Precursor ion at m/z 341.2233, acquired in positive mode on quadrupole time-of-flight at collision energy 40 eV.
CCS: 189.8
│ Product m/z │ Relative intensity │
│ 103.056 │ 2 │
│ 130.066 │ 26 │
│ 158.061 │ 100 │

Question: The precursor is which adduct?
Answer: [M+H]+
Question: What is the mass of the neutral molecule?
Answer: 340.2151
Question: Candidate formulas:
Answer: C21H28N2O2 (+2.8 ppm), C10H28N8O5 (-6.6 ppm), C14H33N2O5P (+9.7 ppm); 30 CHNOPSFCl formulas within 10 ppm
Question: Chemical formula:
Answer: C21H28N2O2
Question: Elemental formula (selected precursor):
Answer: C21H29N2O2+
Question: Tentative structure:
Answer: Cn1ccc2c(C(=O)N3CCC(OC4CCCCC4)CC3)cccc21
